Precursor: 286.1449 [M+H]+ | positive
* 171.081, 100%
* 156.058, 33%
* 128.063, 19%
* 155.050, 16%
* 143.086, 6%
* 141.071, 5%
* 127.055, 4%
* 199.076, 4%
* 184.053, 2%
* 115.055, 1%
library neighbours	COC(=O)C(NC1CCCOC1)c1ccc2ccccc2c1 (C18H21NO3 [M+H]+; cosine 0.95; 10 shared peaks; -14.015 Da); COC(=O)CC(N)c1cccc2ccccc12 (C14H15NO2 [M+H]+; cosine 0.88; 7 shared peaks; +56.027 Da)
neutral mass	285.1365
candidate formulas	C17H19NO3 (+4.0 ppm), C8H24N5O2PS (-4.2 ppm), C9H24ClN5OS (-4.9 ppm), C12H25F2NS2 (-7.1 ppm); 23 CHNOPSFCl formulas within 10 ppm
formula	C17H19NO3
fragments	171.081 C12H11O+, 156.058 C11H8O+, 155.050 C11H7O+, 143.086 C11H11+, 128.063 C10H8+
smiles	COC(=O)C(NC1CCOC1)c1ccc2ccccc2c1
instrument	Bruker timsTOF Pro 2
collision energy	40 eV
ccs	169.7
